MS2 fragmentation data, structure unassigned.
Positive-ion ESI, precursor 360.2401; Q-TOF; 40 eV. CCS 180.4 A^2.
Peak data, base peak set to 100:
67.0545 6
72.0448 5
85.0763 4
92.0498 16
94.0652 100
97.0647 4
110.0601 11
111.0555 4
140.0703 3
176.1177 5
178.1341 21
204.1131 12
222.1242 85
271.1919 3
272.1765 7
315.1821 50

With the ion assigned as [M+H]+, the free molecule has mass 360.2401 - 1.0073 = 359.2328.
Q: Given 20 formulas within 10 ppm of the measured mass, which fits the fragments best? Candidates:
C19H29N5O2 +1.9 ppm, 100%
C14H30ClN9 +4.3 ppm, 97%
C14H27F2N9 -8.1 ppm, 74%
C17H28F3N5 +8.7 ppm, 73%
Peak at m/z 271.1919: consistent with C16H23N4+ from C19H29N5O2, impossible for C14H30ClN9.
With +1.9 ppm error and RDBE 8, C19H29N5O2 fits the fragments better than the alternatives.
Peak-by-peak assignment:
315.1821 C17H23N4O2+, loss of dimethylamine or ethylamine (C2H7N)
222.1242 C11H16N3O2+, loss of C8H14N2
178.1341 C10H16N3+, loss of C9H14N2O2
94.0652 C6H8N+, loss of C13H22N4O2
92.0498 C6H6N+, loss of C13H24N4O2
The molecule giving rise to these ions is CN(C)C(=O)N1CCC(C(=O)N2CCN(Cc3cccnc3)CC2)CC1 (C19H29N5O2).
